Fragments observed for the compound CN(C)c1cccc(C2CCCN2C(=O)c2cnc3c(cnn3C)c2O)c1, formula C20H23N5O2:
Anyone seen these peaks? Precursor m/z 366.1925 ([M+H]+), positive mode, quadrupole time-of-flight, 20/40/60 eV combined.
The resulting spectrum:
<5%: 162.129 [C11H16N+]; 172.113 [C12H14N+]. 5-30%: 132.081 [C9H10N+]; 144.082 [C10H10N+]; 146.097 [C10H12N+]; 147.105 [C10H13N+]; 158.097 [C11H12N+]; 159.105 [C11H13N+]. >30%: 174.129 [C12H16N+]; 176.046 [C8H6N3O2+]; 191.155 [C12H19N2+]; 366.194 [C20H24N5O2+].
CCS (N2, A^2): 185.2
